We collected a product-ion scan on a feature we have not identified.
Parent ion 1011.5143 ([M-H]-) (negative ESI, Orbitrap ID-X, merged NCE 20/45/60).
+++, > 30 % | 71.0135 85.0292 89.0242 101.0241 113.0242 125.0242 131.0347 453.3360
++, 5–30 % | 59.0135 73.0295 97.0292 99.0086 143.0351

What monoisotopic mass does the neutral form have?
1012.5243
State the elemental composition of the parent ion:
C51H79O20-
Fragment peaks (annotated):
453.3360 C30H45O3-; 113.0242 C5H5O3-; 71.0135 C3H3O2-
Can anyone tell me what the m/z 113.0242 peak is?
C5H5O3-
Which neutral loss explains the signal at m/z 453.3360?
C21H34O17
Identify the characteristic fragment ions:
113.0242 = hexuronic-acid or hexose ring fragment; 59.0135 = acetate or sugar cross-ring ion
Q: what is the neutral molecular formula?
C51H80O20
Calculate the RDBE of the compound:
12
What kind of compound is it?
Prenol lipids / Terpene glycosides
Detected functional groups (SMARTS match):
carboxylic acid, alcohol, glycoside
Deduced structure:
C=C1CCC2(C(=O)O)CCC3(C)C(=CCC4C5(C)CCC(OC6OC(COC7OCC(O)C(OC8OCC(O)C(O)C8O)C7O)C(OC7OCC(O)C(O)C7O)C(O)C6O)C(C)(C)C5CCC43C)C2C1C
